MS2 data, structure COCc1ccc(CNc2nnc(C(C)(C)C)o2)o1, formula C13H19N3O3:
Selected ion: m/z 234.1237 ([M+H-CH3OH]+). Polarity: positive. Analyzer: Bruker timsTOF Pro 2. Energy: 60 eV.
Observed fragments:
78.0339 <10>
79.0182 <14>
80.0497 <100>
81.0337 <52>
108.0443 <17>
110.0609 <2>
136.0403 <2>
CCS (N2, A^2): 154.6
